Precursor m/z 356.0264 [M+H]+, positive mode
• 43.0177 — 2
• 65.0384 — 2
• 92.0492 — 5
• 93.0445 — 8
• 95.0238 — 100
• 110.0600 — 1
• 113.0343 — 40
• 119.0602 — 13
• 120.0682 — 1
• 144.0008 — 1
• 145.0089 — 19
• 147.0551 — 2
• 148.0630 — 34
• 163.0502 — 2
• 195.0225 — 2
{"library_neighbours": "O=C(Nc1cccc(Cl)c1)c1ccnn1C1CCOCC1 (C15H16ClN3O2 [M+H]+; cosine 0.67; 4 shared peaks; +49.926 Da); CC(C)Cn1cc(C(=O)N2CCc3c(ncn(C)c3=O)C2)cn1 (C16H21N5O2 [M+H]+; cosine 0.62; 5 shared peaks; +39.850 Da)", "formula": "C14H11ClFN3O3S", "fragments": "119.0602 C7H7N2+; 92.0492 C6H6N+", "smiles": "Cc1oc(-c2ccn[nH]2)cc1S(=O)(=O)Nc1ccc(F)c(Cl)c1", "name": "N-(3-CHLORO-4-FLUOROPHENYL)-2-METHYL-5-(1H-PYRAZOL-5-YL)FURAN-3-SULFONAMIDE", "instrument": "Orbitrap ID-X", "collision_energy": "NCE 60"}
